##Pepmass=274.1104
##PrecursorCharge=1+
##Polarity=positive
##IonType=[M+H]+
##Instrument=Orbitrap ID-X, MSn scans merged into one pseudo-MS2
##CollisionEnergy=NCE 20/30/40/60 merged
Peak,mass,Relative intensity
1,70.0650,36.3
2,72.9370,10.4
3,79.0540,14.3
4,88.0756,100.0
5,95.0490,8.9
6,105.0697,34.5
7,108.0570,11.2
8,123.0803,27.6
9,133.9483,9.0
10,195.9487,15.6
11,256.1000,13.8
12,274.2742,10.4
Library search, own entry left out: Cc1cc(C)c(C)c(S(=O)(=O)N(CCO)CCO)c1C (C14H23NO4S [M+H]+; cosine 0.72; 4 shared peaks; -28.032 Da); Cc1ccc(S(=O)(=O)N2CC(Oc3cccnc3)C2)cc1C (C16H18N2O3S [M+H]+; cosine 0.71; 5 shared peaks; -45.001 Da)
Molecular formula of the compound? C12H19NO4S
Propose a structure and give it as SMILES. Cc1ccc(S(=O)(=O)N(CCO)CCO)c(C)c1
